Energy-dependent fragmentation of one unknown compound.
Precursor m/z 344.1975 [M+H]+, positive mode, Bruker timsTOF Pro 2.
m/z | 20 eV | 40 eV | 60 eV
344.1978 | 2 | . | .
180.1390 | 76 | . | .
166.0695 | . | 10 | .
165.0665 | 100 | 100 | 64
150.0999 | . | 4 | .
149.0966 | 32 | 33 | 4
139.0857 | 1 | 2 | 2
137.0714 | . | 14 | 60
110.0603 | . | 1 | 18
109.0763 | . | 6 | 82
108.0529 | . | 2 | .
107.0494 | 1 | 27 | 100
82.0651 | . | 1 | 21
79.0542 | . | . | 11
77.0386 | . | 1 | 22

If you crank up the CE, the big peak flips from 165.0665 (C8H9N2O2+) to 107.0494 (C7H7O+).
{"formula": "C19H25N3O3", "smiles": "Cc1ccn(C)c(=O)c1NC(=O)N(C)Cc1cccc(OC(C)C)c1"}
